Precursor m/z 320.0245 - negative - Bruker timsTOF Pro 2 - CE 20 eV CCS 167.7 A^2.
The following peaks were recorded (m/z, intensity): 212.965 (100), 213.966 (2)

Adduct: [M-H]-
Formula: C10H10F3N5S2
Groups: thioether, pyridine, trifluoromethyl
Smiles: Nc1cccc(CSc2nnc(NCC(F)(F)F)s2)n1
Name: 6-[({5-[(2,2,2-trifluoroethyl)amino]-1,3,4-thiadiazol-2-yl}sulfanyl)methyl]pyridin-2-amine
